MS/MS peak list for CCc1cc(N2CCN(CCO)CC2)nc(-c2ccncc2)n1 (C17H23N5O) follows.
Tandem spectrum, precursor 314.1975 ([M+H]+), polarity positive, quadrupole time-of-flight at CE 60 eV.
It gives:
strong (>30%): 105.0455 213.1138
medium (5-30%): 80.0497 108.0686 158.0724 171.0794 173.0958 184.0866 185.0948 186.1037 198.0906 200.1047 212.1061 225.1137 227.1295 239.1295 255.1605
weak (<5%): 131.0620 282.1713
CCS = 187.6
